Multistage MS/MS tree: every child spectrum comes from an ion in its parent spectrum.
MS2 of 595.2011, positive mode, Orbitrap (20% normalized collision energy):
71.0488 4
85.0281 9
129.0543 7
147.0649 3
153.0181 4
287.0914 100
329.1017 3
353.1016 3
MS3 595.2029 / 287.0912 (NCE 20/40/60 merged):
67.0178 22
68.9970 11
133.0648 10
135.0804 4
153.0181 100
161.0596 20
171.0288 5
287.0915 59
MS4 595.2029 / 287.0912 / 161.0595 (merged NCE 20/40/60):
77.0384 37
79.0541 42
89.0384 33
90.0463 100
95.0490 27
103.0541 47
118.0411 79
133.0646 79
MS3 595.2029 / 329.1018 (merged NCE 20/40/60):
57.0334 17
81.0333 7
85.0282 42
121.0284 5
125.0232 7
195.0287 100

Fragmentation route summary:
C28H35O14+, minus C12H20O9 gives C16H15O5+, minus C6H6O3 gives C10H9O2+
C28H35O14+, minus C10H18O8 gives C18H17O6+
- So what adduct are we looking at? [M+H]+
- Neutral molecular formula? C28H34O14
- Predicted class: Phenylpropanoids and polyketides > Flavonoids
- What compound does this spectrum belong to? Poncirin
- Predicted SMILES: c1c(OC2OC(CO)C(O)C(O)C2OC2OC(C)C(O)C(O)C2O)cc(O)c2c1OC(c1ccc(OC)cc1)CC2=O
